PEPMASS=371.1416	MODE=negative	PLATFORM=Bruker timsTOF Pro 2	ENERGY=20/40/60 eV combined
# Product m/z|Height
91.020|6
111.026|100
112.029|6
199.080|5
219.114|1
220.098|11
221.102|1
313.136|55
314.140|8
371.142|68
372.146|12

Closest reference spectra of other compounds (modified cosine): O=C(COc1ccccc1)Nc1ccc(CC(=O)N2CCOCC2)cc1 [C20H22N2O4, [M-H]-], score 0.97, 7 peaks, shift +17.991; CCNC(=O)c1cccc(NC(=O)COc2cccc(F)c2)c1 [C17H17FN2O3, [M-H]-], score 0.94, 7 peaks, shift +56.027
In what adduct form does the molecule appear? [M-H]-
Neutral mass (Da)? 372.1485
Candidate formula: C20H21FN2O4
Degree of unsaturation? 11
Functional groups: amide; benzene ring; morpholine; aryl fluoride
Report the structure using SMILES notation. O=C(COc1ccc(F)cc1)Nc1ccc(CC(=O)N2CCOCC2)cc1
Structure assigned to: 2-(4-fluorophenoxy)-N-{4-[2-(morpholin-4-yl)-2-oxoethyl]phenyl}acetamide
